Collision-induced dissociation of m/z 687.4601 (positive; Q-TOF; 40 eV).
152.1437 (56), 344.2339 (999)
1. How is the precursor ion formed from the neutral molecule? [2M+H]+
2. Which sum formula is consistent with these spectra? C20H29N3O2
3. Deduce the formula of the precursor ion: C40H59N6O4+
4. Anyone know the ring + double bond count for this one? 8
5. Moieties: amide, tertiary amine, benzene ring, pyrrolidine
6. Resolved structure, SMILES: CN(C)C(=O)c1cccc(NC(=O)CN2CCC3(CCCCC3)C2)c1
